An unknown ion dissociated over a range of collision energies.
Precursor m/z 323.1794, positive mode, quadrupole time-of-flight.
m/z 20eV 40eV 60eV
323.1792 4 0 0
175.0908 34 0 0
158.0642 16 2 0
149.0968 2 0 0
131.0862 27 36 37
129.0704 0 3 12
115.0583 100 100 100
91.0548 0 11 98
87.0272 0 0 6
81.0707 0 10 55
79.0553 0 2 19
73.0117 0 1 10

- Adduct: [M+H]+
- Annotate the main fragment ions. 175.0908 C7H15N2OS+, 158.0642 C7H12NOS+, 131.0862 C10H11+, 129.0704 C10H9+, 115.0583 C6H11S+, 91.0548 C7H7+, 81.0707 C6H9+, 79.0553 C6H7+
- Formula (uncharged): C17H26N2O2S
- Suggested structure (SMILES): CC1(CNC(=O)NC(CCCO)c2ccccc2)CCCS1
